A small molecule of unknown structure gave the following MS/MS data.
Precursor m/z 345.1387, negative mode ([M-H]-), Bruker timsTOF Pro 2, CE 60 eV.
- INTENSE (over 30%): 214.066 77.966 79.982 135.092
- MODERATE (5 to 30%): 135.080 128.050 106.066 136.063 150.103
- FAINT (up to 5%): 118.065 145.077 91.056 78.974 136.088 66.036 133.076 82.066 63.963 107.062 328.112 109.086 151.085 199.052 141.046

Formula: C17H22N4O2S
Smiles: Cn1nc2c(c1S(=O)(=O)NC1Cc3ccccc3C1N)CCCC2
Name: N-[(1R,2R)-1-amino-2,3-dihydro-1H-inden-2-yl]-2-methyl-4,5,6,7-tetrahydro-2H-indazole-3-sulfonamide
